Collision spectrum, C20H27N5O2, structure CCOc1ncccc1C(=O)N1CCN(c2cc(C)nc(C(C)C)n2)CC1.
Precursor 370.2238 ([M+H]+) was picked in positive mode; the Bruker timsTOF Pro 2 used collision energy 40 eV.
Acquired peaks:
(70.065, 29)
(122.024, 261)
(150.056, 576)
(164.118, 22)
(165.066, 23)
(178.134, 93)
(191.082, 122)
(205.145, 23)
(219.114, 162)
(221.177, 1000)
(342.193, 129)
(370.224, 295)
CCS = 199.1
